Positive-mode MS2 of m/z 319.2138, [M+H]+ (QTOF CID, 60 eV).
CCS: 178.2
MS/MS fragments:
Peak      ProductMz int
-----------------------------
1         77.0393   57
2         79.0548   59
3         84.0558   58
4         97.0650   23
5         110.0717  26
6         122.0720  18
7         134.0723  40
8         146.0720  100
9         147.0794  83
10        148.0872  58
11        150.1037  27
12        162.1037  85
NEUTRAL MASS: 318.2056
FORMULA: C17H26N4O2
RDBE: 7
GROUPS: amide, alcohol
SMILES: Cn1cnnc1C1CC(O)C(CNC(=O)C(C2CC2)C2CC2)C1
